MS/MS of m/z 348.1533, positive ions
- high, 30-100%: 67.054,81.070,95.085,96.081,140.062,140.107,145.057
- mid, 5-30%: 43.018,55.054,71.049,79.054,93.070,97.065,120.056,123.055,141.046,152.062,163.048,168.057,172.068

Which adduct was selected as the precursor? [M+H]+
Formula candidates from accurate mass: C15H20F3N3O3 (+1.0 ppm), C13H22F5N3S (+1.6 ppm), C13H17N9O3 (+1.7 ppm), C18H22FN3OS (-2.1 ppm); 29 CHNOPSFCl formulas within 5 ppm
Chemical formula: C15H20F3N3O3
Fragment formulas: 145.057 C6H7F2N2+; 140.107 C8H14NO+; 97.065 C6H9O+; 96.081 C6H10N+; 95.085 C7H11+; 81.070 C6H9+; 67.054 C5H7+; 55.054 C4H7+
Annotation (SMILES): Cn1cc(CC(=O)N2CCCC(CCC(=O)O)C2)c(C(F)(F)F)n1
MS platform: Orbitrap ID-X
CE: NCE 60%
